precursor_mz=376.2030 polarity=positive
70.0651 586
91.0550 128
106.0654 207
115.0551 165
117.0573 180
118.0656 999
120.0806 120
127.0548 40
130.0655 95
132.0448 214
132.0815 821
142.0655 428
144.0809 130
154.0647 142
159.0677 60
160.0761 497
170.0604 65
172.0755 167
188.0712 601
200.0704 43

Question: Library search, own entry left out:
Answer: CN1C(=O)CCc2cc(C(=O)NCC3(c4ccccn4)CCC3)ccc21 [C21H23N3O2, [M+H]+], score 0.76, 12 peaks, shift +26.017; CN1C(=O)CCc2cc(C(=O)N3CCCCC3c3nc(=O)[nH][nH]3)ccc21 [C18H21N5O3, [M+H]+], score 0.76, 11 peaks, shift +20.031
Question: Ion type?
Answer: [M+H]+
Question: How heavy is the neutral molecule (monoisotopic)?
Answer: 375.1947
Question: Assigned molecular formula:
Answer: C23H25N3O2
Question: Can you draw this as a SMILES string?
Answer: O=C(Nc1ccccc1CN1CCc2ccccc21)C1CC(=O)N(C2CC2)C1
Question: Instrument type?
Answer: Bruker timsTOF Pro 2
Question: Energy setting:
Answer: 60 eV
Question: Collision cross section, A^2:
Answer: 187.2
